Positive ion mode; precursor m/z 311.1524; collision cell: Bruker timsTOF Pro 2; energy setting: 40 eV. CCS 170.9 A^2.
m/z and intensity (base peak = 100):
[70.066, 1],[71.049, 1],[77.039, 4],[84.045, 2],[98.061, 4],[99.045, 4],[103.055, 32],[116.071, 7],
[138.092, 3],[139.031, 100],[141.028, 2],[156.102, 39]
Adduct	[M+H]+
Formula	C16H23ClN2O2
Groups	amide; alcohol; primary amine; benzene ring; aryl chloride
Name	4-amino-N-[1-(2-chlorophenyl)ethyl]-N-cyclopropyl-3-(hydroxymethyl)butanamide
Smiles	CC(c1ccccc1Cl)N(C(=O)CC(CN)CO)C1CC1
